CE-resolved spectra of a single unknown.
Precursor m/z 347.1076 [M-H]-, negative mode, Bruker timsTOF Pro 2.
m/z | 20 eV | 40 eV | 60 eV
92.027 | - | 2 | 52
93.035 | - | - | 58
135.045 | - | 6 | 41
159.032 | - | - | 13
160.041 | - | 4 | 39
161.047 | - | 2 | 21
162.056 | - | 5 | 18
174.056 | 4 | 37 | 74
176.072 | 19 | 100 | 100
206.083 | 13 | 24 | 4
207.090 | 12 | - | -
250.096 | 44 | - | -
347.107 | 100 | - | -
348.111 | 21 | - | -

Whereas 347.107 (C17H19N2O4S-) is the most intense fragment under gentle conditions, 176.072 (C10H10NO2-) prevails under harsh ones.
formula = C17H20N2O4S
smiles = COCC(C)(NC(=O)c1cccc(OCc2cccs2)c1)C(N)=O
